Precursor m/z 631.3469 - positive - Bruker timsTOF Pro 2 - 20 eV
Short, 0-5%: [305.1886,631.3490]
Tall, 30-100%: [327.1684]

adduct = [2M+Na]+
formula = C17H24N2O3
fragments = 327.1684 C17H24N2NaO3+
